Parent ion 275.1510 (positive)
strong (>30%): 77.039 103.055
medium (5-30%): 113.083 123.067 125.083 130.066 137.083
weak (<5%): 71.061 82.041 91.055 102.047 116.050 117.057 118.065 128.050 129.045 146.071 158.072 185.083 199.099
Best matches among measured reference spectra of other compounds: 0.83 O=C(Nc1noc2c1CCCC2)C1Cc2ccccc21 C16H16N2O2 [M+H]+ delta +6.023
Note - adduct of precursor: [M+H]+
Molecule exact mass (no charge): 274.1430
Elemental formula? C14H18N4O2
Product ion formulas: 130.066 C9H8N+, 103.055 C8H7+, 77.039 C6H5+
Proposed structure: COC(C)(C(=O)Nc1nc(C)n(C)n1)c1ccccc1
MS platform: Bruker timsTOF Pro 2
Which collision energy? 60 eV
CCS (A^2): 168.9
